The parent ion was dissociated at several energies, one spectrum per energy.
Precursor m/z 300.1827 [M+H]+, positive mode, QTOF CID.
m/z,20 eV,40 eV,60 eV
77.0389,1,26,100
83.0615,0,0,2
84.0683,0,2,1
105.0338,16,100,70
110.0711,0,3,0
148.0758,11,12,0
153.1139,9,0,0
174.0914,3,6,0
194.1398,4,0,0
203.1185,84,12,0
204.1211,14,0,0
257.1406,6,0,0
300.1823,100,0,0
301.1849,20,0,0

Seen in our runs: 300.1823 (C16H22N5O+) tops the low-energy scan, 77.0389 (C6H5+) tops the high-energy scan.
FRAGMENTS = 203.1185 C12H15N2O+, 148.0758 C9H10NO+, 105.0338 C7H5O+, 77.0389 C6H5+
FORMULA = C16H21N5O
NAME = 1-benzoyl-4-[(5-ethyl-1H-1,2,4-triazol-3-yl)methyl]piperazine
SMILES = CCc1nc(CN2CCN(C(=O)c3ccccc3)CC2)n[nH]1
